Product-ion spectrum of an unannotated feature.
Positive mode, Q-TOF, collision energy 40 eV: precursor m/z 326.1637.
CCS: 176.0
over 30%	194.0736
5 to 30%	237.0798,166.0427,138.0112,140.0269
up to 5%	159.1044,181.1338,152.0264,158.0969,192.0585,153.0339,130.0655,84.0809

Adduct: [M+H]+
Fragments: 237.0798 C12H14ClN2O+; 194.0736 C11H13ClN+; 166.0427 C9H9ClN+; 140.0269 C7H7ClN+; 138.0112 C7H5ClN+
Formula: C16H24ClN3O2
Rdbe: 6
Groups: alcohol, aniline nitrogen, urea, benzene ring, piperidine, aryl chloride
Name: 1-[1-(2-chlorophenyl)piperidin-3-yl]-3-(2-hydroxy-2-methylpropyl)urea
Smiles: CC(C)(O)CNC(=O)NC1CCCN(c2ccccc2Cl)C1
